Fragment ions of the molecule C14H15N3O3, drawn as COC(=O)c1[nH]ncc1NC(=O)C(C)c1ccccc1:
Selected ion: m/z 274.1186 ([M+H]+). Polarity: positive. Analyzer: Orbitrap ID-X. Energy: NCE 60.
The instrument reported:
Intense: m/z 105.0703
Moderate: m/z 79.0545 95.0495 103.0546 110.0353 128.0460
Faint: m/z 55.0292
